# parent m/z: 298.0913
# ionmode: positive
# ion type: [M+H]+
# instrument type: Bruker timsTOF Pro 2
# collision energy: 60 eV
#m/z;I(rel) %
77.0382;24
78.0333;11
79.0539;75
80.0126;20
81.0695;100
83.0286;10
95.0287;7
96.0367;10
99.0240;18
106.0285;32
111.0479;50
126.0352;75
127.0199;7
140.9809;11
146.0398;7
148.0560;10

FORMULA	C14H16FNO3S
SMILES	CS(=O)(=O)c1ccc(NC(=O)C2CC=CCC2)cc1F
